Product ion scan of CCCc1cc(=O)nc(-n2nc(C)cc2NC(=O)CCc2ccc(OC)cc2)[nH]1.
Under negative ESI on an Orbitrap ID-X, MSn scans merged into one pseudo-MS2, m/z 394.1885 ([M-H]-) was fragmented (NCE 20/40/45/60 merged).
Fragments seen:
abundant (>30%) at m/z 191.0936 [C9H11N4O-]	232.1201 [C11H14N5O-]	152.0827 [C7H10N3O-]	394.1882 [C21H24N5O3-].
less abundant (5-30%) at m/z 162.0546	110.0611	41.0143	198.0194	170.0244	97.0519	120.0441	153.0668.
low abundance (<5%) at m/z 65.9984	205.1091 [C10H13N4O-].
